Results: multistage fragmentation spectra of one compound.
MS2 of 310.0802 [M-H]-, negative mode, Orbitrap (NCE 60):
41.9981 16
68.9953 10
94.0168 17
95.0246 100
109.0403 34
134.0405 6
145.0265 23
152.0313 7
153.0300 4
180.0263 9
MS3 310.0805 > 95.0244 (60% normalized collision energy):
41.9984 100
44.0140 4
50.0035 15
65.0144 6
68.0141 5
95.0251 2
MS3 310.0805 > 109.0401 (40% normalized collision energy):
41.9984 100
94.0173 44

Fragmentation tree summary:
C14H11F3N3O2- -(C10H8F3NO)-> C4H3N2O-
C14H11F3N3O2- -(C9H6F3NO)-> C5H5N2O-
What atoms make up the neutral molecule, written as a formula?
C14H12F3N3O2
What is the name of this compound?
2-METHOXY-N-{[2-(TRIFLUOROMETHYL)PHENYL]METHYL}PYRIMIDINE-5-CARBOXAMIDE
Report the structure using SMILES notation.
COc1ncc(C(=O)NCc2ccccc2C(F)(F)F)cn1
